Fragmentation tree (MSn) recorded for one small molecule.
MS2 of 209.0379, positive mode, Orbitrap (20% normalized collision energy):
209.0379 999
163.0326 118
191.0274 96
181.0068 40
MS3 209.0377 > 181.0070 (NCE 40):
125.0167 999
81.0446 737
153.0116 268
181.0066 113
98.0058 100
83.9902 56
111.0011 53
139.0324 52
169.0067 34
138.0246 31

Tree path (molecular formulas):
C9H9N2O2S+ -(C2H4)-> C7H5N2O2S+
1. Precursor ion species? [M+H]+
2. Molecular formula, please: C9H8N2O2S
3. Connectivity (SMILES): O=C(O)c1c(C2CC2)nc2sccn12
